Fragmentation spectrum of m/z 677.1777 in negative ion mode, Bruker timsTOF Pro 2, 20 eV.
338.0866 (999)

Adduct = [2M-H]-
Formula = C17H11F2N5O
